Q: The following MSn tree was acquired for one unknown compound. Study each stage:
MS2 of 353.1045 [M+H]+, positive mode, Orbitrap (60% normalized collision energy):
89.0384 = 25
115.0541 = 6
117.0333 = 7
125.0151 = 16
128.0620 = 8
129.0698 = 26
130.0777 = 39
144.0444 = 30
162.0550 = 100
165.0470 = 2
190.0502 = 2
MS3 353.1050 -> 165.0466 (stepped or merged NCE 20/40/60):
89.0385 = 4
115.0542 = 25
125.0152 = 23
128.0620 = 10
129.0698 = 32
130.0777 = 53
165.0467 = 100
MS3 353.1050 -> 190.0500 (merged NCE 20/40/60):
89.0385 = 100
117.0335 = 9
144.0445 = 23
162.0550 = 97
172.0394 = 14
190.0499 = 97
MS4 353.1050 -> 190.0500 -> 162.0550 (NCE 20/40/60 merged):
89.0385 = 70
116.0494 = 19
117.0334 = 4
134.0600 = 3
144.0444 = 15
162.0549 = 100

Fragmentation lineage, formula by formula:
C20H18ClN2O2+ -(C10H8N2O2)-> C10H10Cl+
Q: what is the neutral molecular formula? C20H17ClN2O2
Connectivity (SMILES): O=C(NC1CC(c2cccc(Cl)c2)C1)c1cc2ccccc2c(=O)[nH]1
